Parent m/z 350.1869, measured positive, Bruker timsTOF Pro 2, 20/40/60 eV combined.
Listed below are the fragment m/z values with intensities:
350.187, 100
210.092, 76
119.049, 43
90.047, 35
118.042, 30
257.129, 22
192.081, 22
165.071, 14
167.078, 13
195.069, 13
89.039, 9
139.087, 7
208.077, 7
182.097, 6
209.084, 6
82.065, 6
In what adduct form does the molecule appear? [M+H]+. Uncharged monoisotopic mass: 349.1790. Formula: C21H23N3O2. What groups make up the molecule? amide; lactam; tertiary amine; benzene ring; piperidine. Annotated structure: O=C(Nc1ccccc1)c1cccc(CN2CCC3C(=O)NCC3C2)c1.
